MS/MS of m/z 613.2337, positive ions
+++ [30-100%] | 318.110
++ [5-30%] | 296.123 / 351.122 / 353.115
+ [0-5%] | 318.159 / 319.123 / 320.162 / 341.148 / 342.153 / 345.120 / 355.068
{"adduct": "[2M+Na]+", "neutral_mass": "295.1220", "formula": "C15H18FNO4", "instrument": "Bruker timsTOF Pro 2", "collision_energy": "20 eV", "ccs": "277.3"}
